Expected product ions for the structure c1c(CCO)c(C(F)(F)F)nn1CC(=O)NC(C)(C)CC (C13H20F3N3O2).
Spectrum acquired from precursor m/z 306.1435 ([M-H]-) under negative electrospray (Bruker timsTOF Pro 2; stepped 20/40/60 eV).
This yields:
Major, above 30% of base peak: m/z 93.0461 [C5H5N2-], 143.0431 [C6H5F2N2-], 163.0489 [C6H6F3N2-], 193.0593 [C7H8F3N2O-], 276.1329 [C12H17F3N3O-], 306.1441 [C13H19F3N3O2-]
Moderate, 5-30%: m/z 68.9962 [CF3-], 103.0296 [C6H3N2-], 123.0366, 148.0258 [C5H3F3N2-], 179.0434 [C6H6F3N2O-]
Minor, below 5%: m/z 105.0461 [C6H5N2-], 129.0284, 147.0169 [C5H2F3N2-], 173.0516, 256.1271 [C12H16F2N3O-]
